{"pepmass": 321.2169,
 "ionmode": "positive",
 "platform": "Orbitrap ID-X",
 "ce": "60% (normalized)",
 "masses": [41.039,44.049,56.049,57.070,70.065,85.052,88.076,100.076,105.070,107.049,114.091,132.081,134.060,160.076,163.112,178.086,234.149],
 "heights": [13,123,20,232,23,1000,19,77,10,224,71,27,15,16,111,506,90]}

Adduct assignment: [M+H]+
Composition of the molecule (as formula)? C18H28N2O3
SMILES: CC(C)(C)c1ccc(OCC(=O)NCCN2CCOCC2)cc1
